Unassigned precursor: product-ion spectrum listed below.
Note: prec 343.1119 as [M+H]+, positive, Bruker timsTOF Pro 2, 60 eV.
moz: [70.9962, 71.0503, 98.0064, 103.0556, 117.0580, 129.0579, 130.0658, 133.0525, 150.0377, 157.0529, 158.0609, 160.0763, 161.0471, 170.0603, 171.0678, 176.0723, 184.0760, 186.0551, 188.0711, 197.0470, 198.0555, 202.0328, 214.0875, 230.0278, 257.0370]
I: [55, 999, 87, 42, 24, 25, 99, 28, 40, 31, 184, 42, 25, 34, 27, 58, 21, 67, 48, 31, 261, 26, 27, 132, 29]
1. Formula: C18H18N2O3S
2. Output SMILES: COc1ccc2c(OCc3csc(C4CCCO4)n3)ccnc2c1
